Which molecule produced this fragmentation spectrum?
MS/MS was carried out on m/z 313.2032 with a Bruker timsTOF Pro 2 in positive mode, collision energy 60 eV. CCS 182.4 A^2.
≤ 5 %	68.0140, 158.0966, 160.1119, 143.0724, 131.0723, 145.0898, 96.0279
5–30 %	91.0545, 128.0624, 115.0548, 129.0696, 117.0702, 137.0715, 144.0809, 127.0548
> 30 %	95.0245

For [M+H]+ the neutral molecule weighs 313.2032 - 1.0073 = 312.1959.
Even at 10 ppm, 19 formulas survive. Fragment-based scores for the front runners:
C15H25FN4O2 -0.7 ppm, 79%
C16H29N2O2P -2.4 ppm, 79%
C18H24N4O +2.9 ppm, 99%
Result: C18H24N4O explains the most MS/MS signal at +2.9 ppm, RDBE 9.
Identify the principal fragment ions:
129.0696 C10H9+, loss of C8H16N4O
128.0624 C10H8+, loss of C8H17N4O
115.0548 C9H7+, loss of C9H18N4O
95.0245 C4H3N2O+, loss of C14H22N2
91.0545 C7H7+, loss of C11H18N4O; benzyl/tropylium
Substructure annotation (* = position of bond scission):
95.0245 *C(=O)c1cn(*)cn1
91.0545 *C(*)c1ccccc1
So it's CC(C)n1cnc(C(=O)NC2CN(C)CC2c2ccccc2)c1, which fits C18H24N4O.
